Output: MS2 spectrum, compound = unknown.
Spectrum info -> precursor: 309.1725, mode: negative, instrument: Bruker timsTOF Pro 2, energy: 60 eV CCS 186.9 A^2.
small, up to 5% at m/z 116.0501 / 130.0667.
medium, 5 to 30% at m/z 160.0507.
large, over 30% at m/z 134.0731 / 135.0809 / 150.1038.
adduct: [M-H]-
neutral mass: 310.1794
formula: C18H22N4O
smiles: CC(C)(C)c1ncc(NC(=O)N2CCc3ccccc3C2)cn1
